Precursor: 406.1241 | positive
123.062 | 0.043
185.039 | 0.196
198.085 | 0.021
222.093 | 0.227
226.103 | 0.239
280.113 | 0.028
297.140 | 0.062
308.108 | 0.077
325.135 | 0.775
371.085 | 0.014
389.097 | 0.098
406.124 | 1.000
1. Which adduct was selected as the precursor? [M+H]+
2. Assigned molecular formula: C19H20FN3O4S
3. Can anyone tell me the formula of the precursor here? C19H21FN3O4S+
4. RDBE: 11
5. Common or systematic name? N-[2-(4-fluorophenyl)ethyl]-5-oxo-1-(3-sulfamoylphenyl)pyrrolidine-3-carboxamide
6. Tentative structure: NS(=O)(=O)c1cccc(N2CC(C(=O)NCCc3ccc(F)cc3)CC2=O)c1
7. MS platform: Bruker timsTOF Pro 2
8. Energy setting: 20 eV
9. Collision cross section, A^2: 190.9
